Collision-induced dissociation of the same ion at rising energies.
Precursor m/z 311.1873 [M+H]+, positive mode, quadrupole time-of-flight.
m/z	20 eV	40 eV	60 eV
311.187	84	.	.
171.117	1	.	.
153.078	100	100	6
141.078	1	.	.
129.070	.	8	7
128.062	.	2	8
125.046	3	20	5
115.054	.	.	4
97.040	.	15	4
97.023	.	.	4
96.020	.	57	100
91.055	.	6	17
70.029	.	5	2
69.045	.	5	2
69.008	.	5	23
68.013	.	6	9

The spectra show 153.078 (C6H9N4O+) as the strongest signal at low energy, with 96.020 (C3H2N3O+) taking its place at high energy.
FRAGMENTS	153.078 C6H9N4O+, 125.046 C4H5N4O+, 96.020 C3H2N3O+, 91.055 C7H7+
FORMULA	C18H22N4O
SMILES	CCn1nncc1C(=O)N1CC2(CCCC2)C1c1ccccc1
